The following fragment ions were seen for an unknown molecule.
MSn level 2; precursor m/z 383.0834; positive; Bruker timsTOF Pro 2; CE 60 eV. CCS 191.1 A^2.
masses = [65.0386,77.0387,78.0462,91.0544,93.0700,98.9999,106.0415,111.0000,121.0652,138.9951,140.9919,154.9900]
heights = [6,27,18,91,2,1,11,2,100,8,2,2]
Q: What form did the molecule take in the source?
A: [M+H]+
Q: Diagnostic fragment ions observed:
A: 91.0544 = benzyl/tropylium, 77.0387 = phenyl
Q: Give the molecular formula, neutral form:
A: C17H19ClN2O4S
Q: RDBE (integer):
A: 9
Q: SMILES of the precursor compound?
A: COc1cccc(CNC(=O)c2cc(S(=O)(=O)N(C)C)ccc2Cl)c1
Q: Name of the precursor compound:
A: 2-chloro-5-(dimethylsulfamoyl)-N-[(3-methoxyphenyl)methyl]benzamide
